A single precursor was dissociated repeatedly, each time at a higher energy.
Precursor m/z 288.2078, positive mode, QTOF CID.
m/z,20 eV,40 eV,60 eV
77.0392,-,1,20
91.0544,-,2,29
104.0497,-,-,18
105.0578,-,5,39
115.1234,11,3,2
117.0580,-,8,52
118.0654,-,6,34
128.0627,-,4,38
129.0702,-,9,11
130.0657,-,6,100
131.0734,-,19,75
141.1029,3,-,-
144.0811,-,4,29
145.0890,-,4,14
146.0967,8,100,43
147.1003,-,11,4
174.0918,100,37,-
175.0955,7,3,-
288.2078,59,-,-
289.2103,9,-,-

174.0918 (C11H12NO+) dominates at low energy and 130.0657 (C9H8N+) at high energy.
- What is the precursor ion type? [M+H]+
- Major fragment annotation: 174.0918 C11H12NO+, 146.0967 C10H12N+, 145.0890 C10H11N+, 144.0811 C10H10N+, 131.0734 C9H9N+, 130.0657 C9H8N+, 129.0702 C10H9+, 128.0627 C10H8+
- Which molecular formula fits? C17H25N3O
- 2D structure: CN1CCC(CNC(=O)c2cc(C3CC3)[nH]c2C2CC2)C1
